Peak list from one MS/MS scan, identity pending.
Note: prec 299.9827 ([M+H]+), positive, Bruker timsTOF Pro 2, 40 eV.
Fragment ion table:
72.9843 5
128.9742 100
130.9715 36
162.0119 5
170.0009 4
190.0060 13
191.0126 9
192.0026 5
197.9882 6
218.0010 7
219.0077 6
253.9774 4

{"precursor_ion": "C12H8Cl2NO4+", "fragments": "218.0010 C11H5ClNO2+, 190.0060 C10H5ClNO+, 128.9742 C5H2ClO2+", "formula": "C12H7Cl2NO4", "rdbe": "9", "smiles": "O=C(O)c1cc(Cl)cc(NC(=O)c2ccc(Cl)o2)c1", "name": "3-chloro-5-(5-chlorofuran-2-amido)benzoic acid"}
